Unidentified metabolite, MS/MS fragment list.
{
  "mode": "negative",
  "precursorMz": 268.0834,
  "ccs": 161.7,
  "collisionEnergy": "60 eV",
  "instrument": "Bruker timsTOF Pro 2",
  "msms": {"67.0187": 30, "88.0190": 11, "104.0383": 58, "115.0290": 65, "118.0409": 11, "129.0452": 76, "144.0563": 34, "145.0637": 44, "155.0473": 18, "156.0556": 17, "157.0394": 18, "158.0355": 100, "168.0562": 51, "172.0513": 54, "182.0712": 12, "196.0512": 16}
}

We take [M-H]-, so the intact neutral weighs 268.0834 + 1.0073 = 269.0907 Da.
formula_candidates=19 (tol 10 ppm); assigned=C13H11N5O2; error=-2.2 ppm; rdbe=11
Explained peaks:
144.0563 C8H6N3-, loss of C5H4N2O2
88.0190 C6H2N-, loss of C7H8N4O2
67.0187 C4H3O-, loss of C9H7N5O
Q: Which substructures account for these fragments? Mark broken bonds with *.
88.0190 *Nc1cccc(*)c1
67.0187 *c1ccco1
All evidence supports C13H11N5O2 with the connectivity Cc1nnnn1-c1cccc(NC(=O)c2ccco2)c1.
